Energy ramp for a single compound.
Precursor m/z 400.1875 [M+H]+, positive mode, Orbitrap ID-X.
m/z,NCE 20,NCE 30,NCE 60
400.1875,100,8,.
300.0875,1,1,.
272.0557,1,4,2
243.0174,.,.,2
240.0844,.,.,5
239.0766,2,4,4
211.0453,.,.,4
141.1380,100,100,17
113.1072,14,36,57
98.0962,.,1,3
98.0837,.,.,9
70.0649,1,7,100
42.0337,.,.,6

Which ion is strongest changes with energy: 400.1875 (C22H30N3S2+) at the low end, 70.0649 (C4H8N+) at the high end.
Question: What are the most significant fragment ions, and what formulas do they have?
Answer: 141.1380 C8H17N2+; 113.1072 C6H13N2+; 70.0649 C4H8N+
Question: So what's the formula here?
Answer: C22H29N3S2
Question: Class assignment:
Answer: Organoheterocyclic compounds > Benzothiazines > Phenothiazines
Question: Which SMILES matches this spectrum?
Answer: CCSc1ccc2c(c1)N(CCCN1CCN(C)CC1)c1ccccc1S2
Question: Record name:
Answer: thiethylperazine
